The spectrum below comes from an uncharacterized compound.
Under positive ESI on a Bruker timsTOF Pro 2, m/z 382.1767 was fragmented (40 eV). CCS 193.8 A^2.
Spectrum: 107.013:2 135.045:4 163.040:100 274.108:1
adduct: [M+H]+
formula: C21H23N3O4
name: 1-(2,3-dihydro-1,4-benzodioxine-6-carbonyl)-N-(6-methylpyridin-2-yl)piperidine-3-carboxamide
smiles: Cc1cccc(NC(=O)C2CCCN(C(=O)c3ccc4c(c3)OCCO4)C2)n1
